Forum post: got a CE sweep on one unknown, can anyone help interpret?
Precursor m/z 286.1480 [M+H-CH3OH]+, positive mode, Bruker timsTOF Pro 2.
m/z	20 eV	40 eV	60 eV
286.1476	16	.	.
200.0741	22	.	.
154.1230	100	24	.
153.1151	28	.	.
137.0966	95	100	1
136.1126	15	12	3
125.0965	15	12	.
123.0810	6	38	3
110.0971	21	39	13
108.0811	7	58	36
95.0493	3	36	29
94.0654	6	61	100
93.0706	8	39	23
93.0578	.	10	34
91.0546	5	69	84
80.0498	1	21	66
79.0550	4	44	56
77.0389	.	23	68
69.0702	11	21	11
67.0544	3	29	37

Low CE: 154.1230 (C9H16NO+) most intense. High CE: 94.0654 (C6H8N+) most intense.
What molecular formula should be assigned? C15H27NO4S
Resolved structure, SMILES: O(C)CC1(S(=O)(=O)NC2CC(OCC)C23CCCC3)CC1
Name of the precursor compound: N-{3-ethoxyspiro[3.4]octan-1-yl}-1-(methoxymethyl)cyclopropane-1-sulfonamide
